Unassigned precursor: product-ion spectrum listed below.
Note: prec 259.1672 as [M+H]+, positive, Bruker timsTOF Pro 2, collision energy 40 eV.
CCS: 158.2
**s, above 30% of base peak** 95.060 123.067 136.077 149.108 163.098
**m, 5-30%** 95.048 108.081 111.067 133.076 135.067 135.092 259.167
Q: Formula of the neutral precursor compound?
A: C13H18N6
Q: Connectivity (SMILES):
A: Cn1nccc1C1CCCN(c2cc(N)ncn2)C1
